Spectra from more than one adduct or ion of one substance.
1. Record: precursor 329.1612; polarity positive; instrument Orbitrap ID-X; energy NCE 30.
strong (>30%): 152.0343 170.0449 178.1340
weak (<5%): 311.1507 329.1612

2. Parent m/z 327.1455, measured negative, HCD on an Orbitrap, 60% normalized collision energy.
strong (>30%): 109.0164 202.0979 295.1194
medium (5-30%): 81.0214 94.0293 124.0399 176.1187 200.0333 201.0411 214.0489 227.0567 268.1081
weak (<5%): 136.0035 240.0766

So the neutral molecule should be 328.1539 from 329.1612 as [M+H]+; 328.1528 from 327.1455 as [M-H]-.
Formula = C17H20N4O3
Fragments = from the [M-H]- precursor, 295.1194 C16H15N4O2-; 227.0567 C11H7N4O2-; 202.0979 C11H12N3O-; 176.1187 C10H14N3-; 124.0399 C6H6NO2-
Smiles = COc1cc[nH]c(=O)c1C(=O)Nc1cc(C2CC3CCC2C3)[nH]n1
